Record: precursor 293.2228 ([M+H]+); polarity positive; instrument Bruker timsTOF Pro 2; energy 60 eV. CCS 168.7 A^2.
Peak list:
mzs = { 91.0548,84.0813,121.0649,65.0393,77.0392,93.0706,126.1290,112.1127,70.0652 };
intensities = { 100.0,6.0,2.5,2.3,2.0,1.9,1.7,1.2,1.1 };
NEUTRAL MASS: 292.2151
PRECURSOR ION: C17H29N2O2+
FRAGMENTS: 91.0548 C7H7+, 84.0813 C5H10N+
DIAGNOSTIC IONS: 91.0548 = benzyl/tropylium, 84.0813 = tetrahydropyridinium (piperidine type)
FORMULA: C17H28N2O2
RDBE: 5
GROUPS: alcohol; methoxy; secondary amine; tertiary amine; benzene ring; piperidine
SMILES: N1(CC(C)(C)O)CCC(NCc2ccccc2OC)CC1
